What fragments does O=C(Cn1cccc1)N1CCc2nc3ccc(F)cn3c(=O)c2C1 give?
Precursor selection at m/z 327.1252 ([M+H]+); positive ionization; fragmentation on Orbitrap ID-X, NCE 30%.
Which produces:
major (over 30%) at m/z 191.061 [C10H8FN2O+] / 203.061 [C11H8FN2O+].
moderate (5 to 30%) at m/z 80.049 [C5H6N+] / 82.065 [C5H8N+] / 175.066 [C10H8FN2+] / 248.083 [C12H11FN3O2+] / 309.115 [C17H14FN4O+] / 327.125 [C17H16FN4O2+].
minor (up to 5%) at m/z 120.044 [C7H6NO+] / 134.071 / 137.071 [C7H9N2O+] / 149.051 [C8H6FN2+] / 220.088 [C11H11FN3O+].
